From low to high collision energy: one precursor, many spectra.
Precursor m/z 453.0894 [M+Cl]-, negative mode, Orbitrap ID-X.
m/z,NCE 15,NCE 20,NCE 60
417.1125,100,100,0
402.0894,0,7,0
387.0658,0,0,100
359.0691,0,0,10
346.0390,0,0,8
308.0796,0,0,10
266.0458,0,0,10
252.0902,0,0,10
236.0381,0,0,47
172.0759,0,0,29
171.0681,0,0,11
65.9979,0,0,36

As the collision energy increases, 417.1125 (C20H21N2O6S-) gives way to 387.0658 (C18H15N2O6S-) as the dominant ion.
Question: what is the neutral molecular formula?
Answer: C20H22N2O6S
Question: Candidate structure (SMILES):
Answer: COc1cc(NS(=O)(=O)c2ccc(-c3c(C)noc3C)cc2)cc(OC)c1OC
Question: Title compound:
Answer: 4-(3,5-DIMETHYL-1,2-OXAZOL-4-YL)-N-(3,4,5-TRIMETHOXYPHENYL)BENZENE-1-SULFONAMIDE
